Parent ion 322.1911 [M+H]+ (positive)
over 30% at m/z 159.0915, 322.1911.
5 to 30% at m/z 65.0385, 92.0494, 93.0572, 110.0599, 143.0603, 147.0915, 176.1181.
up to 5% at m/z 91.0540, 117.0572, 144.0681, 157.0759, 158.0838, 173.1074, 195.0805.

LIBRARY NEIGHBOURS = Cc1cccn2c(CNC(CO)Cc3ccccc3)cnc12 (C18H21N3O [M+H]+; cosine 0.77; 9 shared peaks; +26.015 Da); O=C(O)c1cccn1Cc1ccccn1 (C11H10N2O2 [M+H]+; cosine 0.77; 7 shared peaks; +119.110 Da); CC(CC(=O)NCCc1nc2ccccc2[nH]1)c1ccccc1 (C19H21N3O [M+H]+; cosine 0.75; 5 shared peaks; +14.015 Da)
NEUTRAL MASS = 321.1841
CANDIDATE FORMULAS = C10H21F2N9O (+0.3 ppm), C20H23N3O (-0.9 ppm), C12H25ClFN7 (-1.8 ppm), C17H24FN3O2 (-4.5 ppm); 8 CHNOPSFCl formulas within 5 ppm
FORMULA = C20H23N3O
FRAGMENTS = 176.1181 C10H14N3+; 159.0915 C10H11N2+; 147.0915 C9H11N2+; 144.0681 C9H8N2+; 143.0603 C9H7N2+; 110.0599 C6H8NO+; 93.0572 C6H7N+; 92.0494 C6H6N+
DIAGNOSTIC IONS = 91.0540 = benzyl/tropylium
SMILES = Cc1cccn2cc(CCNC(=O)CCCc3ccccc3)nc12
INSTRUMENT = Orbitrap ID-X, MSn scans merged into one pseudo-MS2
COLLISION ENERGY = stepped or merged NCE 20/40/45/60
